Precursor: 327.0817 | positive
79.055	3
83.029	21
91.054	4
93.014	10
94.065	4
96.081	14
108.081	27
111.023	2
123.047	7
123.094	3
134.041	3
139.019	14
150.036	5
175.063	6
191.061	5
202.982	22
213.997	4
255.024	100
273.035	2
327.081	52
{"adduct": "[M+H]+", "candidate_formulas": "C14H15FN2O4S (+2.4 ppm), C11H13F3N2O6 (+5.7 ppm), C11H19O9P (-6.9 ppm), C7H15F4N4O4P (-7.0 ppm); 87 CHNOPSFCl formulas within 10 ppm", "formula": "C14H15FN2O4S", "name": "4-[(2-cyanoethyl)(cyclopropylmethyl)sulfamoyl]-3-fluorobenzoic acid", "smiles": "N#CCCN(CC1CC1)S(=O)(=O)c1ccc(C(=O)O)cc1F", "instrument": "Bruker timsTOF Pro 2", "collision_energy": "20/40/60 eV combined", "ccs": "174.0"}
